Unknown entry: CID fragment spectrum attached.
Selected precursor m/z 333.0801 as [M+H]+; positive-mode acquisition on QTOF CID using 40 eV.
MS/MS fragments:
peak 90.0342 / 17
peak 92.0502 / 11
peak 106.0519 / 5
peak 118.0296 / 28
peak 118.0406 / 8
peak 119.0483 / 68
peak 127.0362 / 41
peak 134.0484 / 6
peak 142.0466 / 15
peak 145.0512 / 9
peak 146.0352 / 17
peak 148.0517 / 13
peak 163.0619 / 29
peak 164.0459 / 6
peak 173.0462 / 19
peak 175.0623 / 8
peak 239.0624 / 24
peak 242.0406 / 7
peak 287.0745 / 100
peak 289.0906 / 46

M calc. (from [M+H]+): 333.0801 - 1.0073 = 332.0728 Da
87 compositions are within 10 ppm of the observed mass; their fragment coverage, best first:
C10H8N10O4 -0.5 ppm, 100%
C12H11F3N4O4 -1.3 ppm, 100%
C15H10F2N4O3 +2.2 ppm, 100%
Fragment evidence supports C15H10F2N4O3 and C10H8N10O4 equally; accepted formula C15H10F2N4O3 at +2.2 ppm with RDBE 12.
Observed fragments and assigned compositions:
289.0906 C14H11F2N4O+, loss of carbon dioxide (CO2)
287.0745 C14H9F2N4O+, loss of formic acid (or H2O + CO) (CH2O2)
173.0462 C8H5N4O+, loss of C7H6F2O2
163.0619 C7H7N4O+, loss of C8H4F2O2
146.0352 C7H4N3O+, loss of C8H7F2NO2
145.0512 C7H5N4+, loss of C8H6F2O3
142.0466 C7H6F2N+, loss of C8H5N3O3
127.0362 C7H5F2+, loss of C8H6N4O3
Matched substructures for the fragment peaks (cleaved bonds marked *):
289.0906 *C(NC(=O)c1ccc2[nH]nnc2c1)c1cc(F)ccc1F
287.0745 *C(NC(=O)c1ccc2[nH]nnc2c1)c1cc(F)ccc1F
173.0462 *C(*)NC(=O)c1ccc2[nH]nnc2c1
163.0619 *NC(=O)c1ccc2[nH]nnc2c1
Annotated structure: 2-[(1H-1,2,3-benzotriazol-5-yl)formamido]-2-(2,5-difluorophenyl)acetic acid (C15H10F2N4O3), c1(C(NC(=O)c2ccc3[nH]nnc3c2)C(=O)O)cc(F)ccc1F
